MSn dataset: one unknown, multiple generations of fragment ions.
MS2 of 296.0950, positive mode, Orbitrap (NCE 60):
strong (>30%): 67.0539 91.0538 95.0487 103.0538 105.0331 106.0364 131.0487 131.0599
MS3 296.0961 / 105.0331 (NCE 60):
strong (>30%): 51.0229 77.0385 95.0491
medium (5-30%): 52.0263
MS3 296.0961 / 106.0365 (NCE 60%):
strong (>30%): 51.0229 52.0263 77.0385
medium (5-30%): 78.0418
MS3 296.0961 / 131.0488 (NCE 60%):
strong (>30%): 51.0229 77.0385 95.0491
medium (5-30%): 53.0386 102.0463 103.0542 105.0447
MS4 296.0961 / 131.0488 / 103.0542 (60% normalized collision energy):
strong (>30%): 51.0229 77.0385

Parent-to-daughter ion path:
C14H18NO4S+, minus C7H13NO3S gives C7H5O+
C14H18NO4S+, minus C5H11NO3S gives C9H7O+, minus CO gives C8H7+
- Note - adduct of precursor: [M+H-H2O]+
- MolecularFormula: C14H19NO5S
- Deduced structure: O=C(O)c1ccc(CCNS(=O)(=O)CC2CCCO2)cc1
